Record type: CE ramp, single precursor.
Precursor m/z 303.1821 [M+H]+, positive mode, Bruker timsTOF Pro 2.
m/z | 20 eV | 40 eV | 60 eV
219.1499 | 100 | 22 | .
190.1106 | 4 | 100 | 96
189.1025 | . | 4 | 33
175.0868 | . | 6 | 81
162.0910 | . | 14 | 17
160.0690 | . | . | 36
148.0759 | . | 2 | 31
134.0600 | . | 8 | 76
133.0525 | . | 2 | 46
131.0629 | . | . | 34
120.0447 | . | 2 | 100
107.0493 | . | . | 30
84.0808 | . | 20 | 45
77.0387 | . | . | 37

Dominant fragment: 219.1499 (C13H19N2O+) at low energy, 120.0447 (C7H6NO+) at high energy.
{"fragments": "219.1499 C13H19N2O+, 190.1106 C11H14N2O+, 189.1025 C11H13N2O+, 175.0868 C10H11N2O+, 162.0910 C10H12NO+, 148.0759 C9H10NO+, 134.0600 C8H8NO+, 120.0447 C7H6NO+", "formula": "C16H22N4O2", "smiles": "COc1ccccc1N1CCN(C(C)c2nnc(C)o2)CC1"}
